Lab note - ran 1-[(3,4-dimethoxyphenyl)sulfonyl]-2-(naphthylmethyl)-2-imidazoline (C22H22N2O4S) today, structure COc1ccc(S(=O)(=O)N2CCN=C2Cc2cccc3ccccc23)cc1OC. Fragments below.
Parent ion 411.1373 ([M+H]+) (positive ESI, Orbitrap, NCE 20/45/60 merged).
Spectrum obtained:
**above 30% of base peak** 137.0594, 153.0543, 155.0699, 165.0656, 209.1072, 411.1376
**5-30%** 79.0541, 95.0490
